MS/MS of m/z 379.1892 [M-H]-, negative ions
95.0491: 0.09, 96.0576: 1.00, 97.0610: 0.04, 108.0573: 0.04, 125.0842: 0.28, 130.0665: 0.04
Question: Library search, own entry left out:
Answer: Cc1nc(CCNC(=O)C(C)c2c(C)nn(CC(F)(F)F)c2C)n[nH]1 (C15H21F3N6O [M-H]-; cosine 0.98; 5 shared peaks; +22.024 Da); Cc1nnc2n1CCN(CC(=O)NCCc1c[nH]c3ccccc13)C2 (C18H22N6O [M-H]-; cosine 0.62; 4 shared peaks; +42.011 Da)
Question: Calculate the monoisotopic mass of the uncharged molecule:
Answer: 380.1961
Question: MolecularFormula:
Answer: C20H24N6O2
Question: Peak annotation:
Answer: 125.0842 C5H9N4-, 108.0573 C5H6N3-, 96.0576 C4H6N3-, 95.0491 C6H7O-
Question: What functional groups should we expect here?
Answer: amide; benzene ring; pyrazole
Question: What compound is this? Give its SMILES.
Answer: Cc1nc(CCNC(=O)C2CCOC2c2ccnn2-c2ccccc2C)n[nH]1
Question: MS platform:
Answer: Bruker timsTOF Pro 2
Question: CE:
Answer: 60 eV
Question: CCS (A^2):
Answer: 188.9
